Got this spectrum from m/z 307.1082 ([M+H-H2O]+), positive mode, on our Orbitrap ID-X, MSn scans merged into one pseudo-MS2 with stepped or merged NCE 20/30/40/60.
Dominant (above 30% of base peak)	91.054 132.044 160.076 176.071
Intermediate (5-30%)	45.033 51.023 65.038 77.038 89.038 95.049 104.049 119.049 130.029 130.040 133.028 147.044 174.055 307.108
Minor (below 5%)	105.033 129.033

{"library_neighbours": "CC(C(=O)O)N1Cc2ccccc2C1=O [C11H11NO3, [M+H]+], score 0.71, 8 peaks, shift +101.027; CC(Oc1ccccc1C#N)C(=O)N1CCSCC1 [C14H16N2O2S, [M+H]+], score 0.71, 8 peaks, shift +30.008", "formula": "C18H16N2O4", "precursor_ion": "C18H15N2O3+", "fragments": "176.071 C10H10NO2+, 160.076 C10H10NO+, 132.044 C8H6NO+", "smiles": "O=C1c2ccccc2C(O)N1CCN1C(=O)c2ccccc2C1O"}
